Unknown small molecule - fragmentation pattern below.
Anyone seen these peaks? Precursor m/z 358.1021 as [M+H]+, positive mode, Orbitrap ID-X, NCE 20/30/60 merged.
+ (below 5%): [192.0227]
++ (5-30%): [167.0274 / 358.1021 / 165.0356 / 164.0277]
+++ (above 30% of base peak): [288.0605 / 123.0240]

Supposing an [M+H]+ ion, M works out to 358.1021 - 1.0073 = 357.0948 Da.
Of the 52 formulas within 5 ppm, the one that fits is C18H16FN3O2S (+0.3 ppm, RDBE 12).
Consistent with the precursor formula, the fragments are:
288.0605 C14H11FN3OS+, loss of C4H6O
164.0277 C7H6N3S+, loss of C11H11FO2
123.0240 C7H4FO+, loss of C11H13N3OS
Pretty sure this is N-[2-(butyrylamino)-1,3-benzothiazol-6-yl]-2-fluorobenzamide, C18H16FN3O2S, SMILES CCCC(=O)Nc1nc2ccc(NC(=O)c3ccccc3F)cc2s1.
